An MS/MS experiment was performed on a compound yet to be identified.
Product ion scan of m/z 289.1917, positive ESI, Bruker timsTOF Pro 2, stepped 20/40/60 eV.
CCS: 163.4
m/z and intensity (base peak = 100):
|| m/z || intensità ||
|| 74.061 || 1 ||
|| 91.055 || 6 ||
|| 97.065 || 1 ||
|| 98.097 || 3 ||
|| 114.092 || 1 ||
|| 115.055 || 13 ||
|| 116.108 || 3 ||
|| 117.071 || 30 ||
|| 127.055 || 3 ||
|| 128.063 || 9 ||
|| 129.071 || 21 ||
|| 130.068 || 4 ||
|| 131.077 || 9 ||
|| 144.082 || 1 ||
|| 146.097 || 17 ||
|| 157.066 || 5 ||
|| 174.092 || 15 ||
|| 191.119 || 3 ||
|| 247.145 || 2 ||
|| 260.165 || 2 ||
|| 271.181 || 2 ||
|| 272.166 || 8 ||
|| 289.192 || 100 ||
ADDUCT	[M+H]+
NEUTRAL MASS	288.1838
PRECURSOR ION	C17H25N2O2+
FRAGMENTS	146.097 C10H12N+; 129.071 C10H9+; 117.071 C9H9+
FORMULA	C17H24N2O2
SMILES	N1CCc2c(cccc2CC(=O)NC2CC(C)OC2C)C1
NAME	N-(2,5-dimethyloxolan-3-yl)-2-(1,2,3,4-tetrahydroisoquinolin-5-yl)acetamide
